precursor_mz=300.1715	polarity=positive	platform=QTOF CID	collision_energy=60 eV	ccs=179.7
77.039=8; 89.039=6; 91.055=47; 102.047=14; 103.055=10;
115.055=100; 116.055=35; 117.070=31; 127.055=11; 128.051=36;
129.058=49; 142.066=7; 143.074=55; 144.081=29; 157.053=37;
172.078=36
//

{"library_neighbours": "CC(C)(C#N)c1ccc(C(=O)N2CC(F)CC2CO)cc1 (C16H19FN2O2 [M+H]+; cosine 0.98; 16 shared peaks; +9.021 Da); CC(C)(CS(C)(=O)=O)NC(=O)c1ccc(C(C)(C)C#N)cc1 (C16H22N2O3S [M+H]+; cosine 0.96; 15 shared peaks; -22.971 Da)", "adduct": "[M+H]+", "formula": "C17H21N3O2", "fragments": "172.078 C11H10NO+; 157.053 C10H7NO+; 144.081 C10H10N+; 143.074 C10H9N+; 129.058 C9H7N+; 128.051 C9H6N+; 117.070 C9H9+; 115.055 C9H7+", "rdbe": "9", "smiles": "CC1CN(C(=O)c2ccc(C(C)(C)C#N)cc2)CC1C(N)=O"}
